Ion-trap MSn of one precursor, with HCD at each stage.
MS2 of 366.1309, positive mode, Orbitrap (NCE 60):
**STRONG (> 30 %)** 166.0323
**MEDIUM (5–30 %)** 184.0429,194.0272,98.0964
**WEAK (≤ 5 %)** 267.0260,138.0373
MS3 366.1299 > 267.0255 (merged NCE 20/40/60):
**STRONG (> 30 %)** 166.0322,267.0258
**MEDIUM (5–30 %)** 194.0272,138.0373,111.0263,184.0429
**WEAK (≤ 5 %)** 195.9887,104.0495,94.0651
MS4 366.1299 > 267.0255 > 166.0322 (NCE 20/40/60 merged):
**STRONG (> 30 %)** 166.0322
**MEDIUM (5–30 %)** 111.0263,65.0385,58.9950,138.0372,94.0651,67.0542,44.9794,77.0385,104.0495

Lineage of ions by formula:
C17H24N3O2S2+ -(C6H13N)-> C11H11N2O2S2+
Which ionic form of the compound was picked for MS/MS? [M+H]+
Formula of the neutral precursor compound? C17H23N3O2S2
State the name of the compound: 2-{[2-(azepan-1-yl)-2-oxoethyl]sulfanyl}-3,5,6-trimethyl-3H,4H-thieno[2,3-d]pyrimidin-4-one
Annotated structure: Cc1sc2nc(SCC(=O)N3CCCCCC3)n(C)c(=O)c2c1C
